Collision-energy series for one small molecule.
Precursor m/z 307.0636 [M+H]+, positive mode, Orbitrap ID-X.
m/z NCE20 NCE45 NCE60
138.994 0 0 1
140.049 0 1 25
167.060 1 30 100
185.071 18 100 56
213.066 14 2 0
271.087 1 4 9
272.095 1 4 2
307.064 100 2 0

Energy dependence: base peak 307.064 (C18H12ClN2O+) at low CE -> 167.060 (C11H7N2+) at high CE.
- Dominant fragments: 167.060 C11H7N2+
- Which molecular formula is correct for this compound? C18H11ClN2O
- Suggested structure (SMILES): O=C(c1ccccc1Cl)c1nccc2c1[nH]c1ccccc12
